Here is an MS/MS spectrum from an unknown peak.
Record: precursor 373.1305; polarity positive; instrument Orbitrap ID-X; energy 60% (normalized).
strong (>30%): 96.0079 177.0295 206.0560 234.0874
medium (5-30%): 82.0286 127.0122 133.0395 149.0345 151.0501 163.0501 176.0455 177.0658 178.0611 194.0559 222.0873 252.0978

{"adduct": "[M+H]+", "formula": "C18H17FN4O4", "groups": "amide; benzene ring; pyridine; pyrimidine; aryl fluoride", "smiles": "CCOc1ccnc2c1c(=O)n(CC(=O)Nc1ccccc1F)c(=O)n2C"}
